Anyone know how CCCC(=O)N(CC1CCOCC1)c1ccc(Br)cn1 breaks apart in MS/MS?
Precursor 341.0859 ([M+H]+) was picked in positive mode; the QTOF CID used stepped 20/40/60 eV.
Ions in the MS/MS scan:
341.086=0.05 = C15H22BrN2O2+, 271.045=1.00 = C11H16BrN2O+, 184.971=0.18 = C6H6BrN2+, 172.971=0.06 = C5H6BrN2+, 155.945=0.03 = C5H3BrN+, 99.081=0.06 = C6H11O+, 81.070=0.03 = C6H9+
Ion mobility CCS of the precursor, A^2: 174.6
